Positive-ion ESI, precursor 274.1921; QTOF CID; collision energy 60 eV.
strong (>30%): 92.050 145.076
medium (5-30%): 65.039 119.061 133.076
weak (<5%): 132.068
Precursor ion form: [M+H]+
Formulas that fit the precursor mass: C16H23N3O (+2.6 ppm), C15H28ClNO (-4.1 ppm), C9H20FN9 (+8.2 ppm), C13H27N3OS (-9.7 ppm); 7 CHNOPSFCl formulas within 10 ppm
Formula: C16H23N3O
Structure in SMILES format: c12ccccc1nc(CCNC(=O)C(C)C)n2C(C)C
